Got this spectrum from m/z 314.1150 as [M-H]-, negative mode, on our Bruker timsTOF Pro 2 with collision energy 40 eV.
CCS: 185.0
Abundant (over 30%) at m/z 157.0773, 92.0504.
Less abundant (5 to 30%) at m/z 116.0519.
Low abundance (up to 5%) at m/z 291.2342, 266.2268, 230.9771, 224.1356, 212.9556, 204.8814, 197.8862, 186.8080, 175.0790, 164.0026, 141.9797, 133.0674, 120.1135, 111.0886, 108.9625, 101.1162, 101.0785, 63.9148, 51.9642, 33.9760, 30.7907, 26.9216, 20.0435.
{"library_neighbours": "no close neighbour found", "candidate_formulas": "C16H17N3O4 (+1.2 ppm), C7H16F3N9S (+6.8 ppm), C14H16F3N3O2 (+8.9 ppm); 43 CHNOPSFCl formulas within 10 ppm", "formula": "C16H17N3O4", "groups": "carboxylic acid; amide; benzene ring; morpholine; pyrazole", "smiles": "c1c(C(=O)N2CCOC(C(=O)O)C2)nn(-c2ccccc2)c1C"}
